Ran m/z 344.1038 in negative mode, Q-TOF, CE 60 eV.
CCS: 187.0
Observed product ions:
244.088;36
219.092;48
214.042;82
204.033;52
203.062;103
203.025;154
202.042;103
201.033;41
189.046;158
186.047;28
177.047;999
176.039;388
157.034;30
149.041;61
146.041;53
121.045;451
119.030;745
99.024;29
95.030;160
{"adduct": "[M-H]-", "formula": "C15H15F4N3O2", "groups": "amide; benzene ring; pyrazole; trifluoromethyl; aryl fluoride", "smiles": "CC(C)n1[nH]c(-c2ccc(F)cc2)c(C(=O)NCC(F)(F)F)c1=O", "name": "5-(4-fluorophenyl)-3-oxo-2-(propan-2-yl)-N-(2,2,2-trifluoroethyl)-2,3-dihydro-1H-pyrazole-4-carboxamide"}
